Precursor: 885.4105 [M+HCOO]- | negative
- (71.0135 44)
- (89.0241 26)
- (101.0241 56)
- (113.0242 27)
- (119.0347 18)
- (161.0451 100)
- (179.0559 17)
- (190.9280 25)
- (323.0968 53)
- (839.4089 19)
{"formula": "C42H64O17", "class": "Steroids and steroid derivatives / Steroidal glycosides", "smiles": "COC1CC(OC2CCC3(C)C(=CCC4C3CCC3(C)C(C5=CC(=O)OC5)CCC43O)C2)OC(C)C1OC1OC(COC2OC(CO)C(O)C(O)C2O)C(O)C(O)C1O", "instrument": "Orbitrap ID-X", "collision_energy": "NCE 20"}
